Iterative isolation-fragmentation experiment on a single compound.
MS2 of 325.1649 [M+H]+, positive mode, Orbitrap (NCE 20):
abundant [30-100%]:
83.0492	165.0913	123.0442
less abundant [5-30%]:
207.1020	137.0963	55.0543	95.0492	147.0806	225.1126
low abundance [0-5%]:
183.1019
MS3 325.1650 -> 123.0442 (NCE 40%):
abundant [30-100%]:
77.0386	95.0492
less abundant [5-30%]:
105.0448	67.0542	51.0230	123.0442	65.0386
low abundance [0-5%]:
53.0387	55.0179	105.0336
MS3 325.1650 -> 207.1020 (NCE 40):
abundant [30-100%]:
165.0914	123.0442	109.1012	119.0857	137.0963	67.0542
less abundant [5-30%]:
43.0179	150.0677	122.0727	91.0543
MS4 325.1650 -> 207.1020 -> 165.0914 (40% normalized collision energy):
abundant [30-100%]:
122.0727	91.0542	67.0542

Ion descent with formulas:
C17H25O6+ -(C10H18O4)-> C7H7O2+
C17H25O6+ -(C5H10O3)-> C12H15O3+ -(C2H2O)-> C10H13O2+
{"formula": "C17H24O6", "class": "Monoterpenoids", "np_class": "Terpenoids; Sesquiterpenoids; Germacrane sesquiterpenoids", "smiles": "CC=C(C)C(=O)OC1C=C(CO)C(=O)C(OC(C)=O)C1C(C)C", "main_genus": "Sphaeranthus"}
